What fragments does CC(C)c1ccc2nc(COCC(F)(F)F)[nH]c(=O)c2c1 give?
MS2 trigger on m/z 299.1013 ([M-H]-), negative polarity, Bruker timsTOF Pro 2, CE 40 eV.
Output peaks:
184.0644 | 5% (C11H8N2O-)
185.0726 | 87% (C11H9N2O-)
186.0806 | 35%
195.0568 | 8% (C12H7N2O-)
196.0646 | 7% (C12H8N2O-)
200.0961 | 100% (C12H12N2O-)
201.1036 | 54% (C12H13N2O-)
204.0837 | 15%
211.0881 | 26% (C13H11N2O-)
215.0829 | 38% (C12H11N2O2-)
223.0516 | 5%
239.0834 | 22% (C14H11N2O2-)
